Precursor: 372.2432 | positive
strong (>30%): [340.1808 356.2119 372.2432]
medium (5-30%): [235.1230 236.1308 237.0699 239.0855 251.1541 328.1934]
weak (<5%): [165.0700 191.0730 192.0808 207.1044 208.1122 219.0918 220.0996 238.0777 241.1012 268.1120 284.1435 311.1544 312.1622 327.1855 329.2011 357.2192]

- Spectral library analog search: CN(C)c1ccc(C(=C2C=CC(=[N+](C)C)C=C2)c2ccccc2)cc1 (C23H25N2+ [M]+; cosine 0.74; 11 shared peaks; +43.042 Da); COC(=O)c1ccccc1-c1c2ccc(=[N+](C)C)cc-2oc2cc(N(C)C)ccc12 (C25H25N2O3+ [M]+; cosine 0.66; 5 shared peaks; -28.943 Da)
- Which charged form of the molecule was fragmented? [M]+
- Suggest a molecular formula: C25H30N3+
- Class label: Benzenoids > Benzene and substituted derivatives > Diphenylmethanes
- Give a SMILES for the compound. CN(C)c1ccc(C(=C2C=CC(=[N+](C)C)C=C2)c2ccc(N(C)C)cc2)cc1
- Compound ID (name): Gentian violet cation
- Instrument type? Orbitrap ID-X, MSn scans merged into one pseudo-MS2
- Energy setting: NCE 20/40/60 merged
